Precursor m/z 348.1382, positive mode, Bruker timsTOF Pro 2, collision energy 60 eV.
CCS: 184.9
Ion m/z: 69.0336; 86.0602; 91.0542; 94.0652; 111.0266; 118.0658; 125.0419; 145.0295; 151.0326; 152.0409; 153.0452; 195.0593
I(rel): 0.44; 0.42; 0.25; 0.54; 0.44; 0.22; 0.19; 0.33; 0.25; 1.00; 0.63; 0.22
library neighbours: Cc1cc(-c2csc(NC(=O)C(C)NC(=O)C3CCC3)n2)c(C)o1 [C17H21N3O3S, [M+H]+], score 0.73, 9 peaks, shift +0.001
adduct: [M+H]+
neutral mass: 347.1304
formula: C17H21N3O3S
fragments: 152.0409 C7H8N2S+; 151.0326 C7H7N2S+; 94.0652 C6H8N+; 86.0602 C4H8NO+; 69.0336 C4H5O+
smiles: Cc1cc(-c2csc(NC(=O)CCCNC(=O)C3CC3)n2)c(C)o1
name: 4-(cyclopropylformamido)-N-[4-(2,5-dimethylfuran-3-yl)-1,3-thiazol-2-yl]butanamide
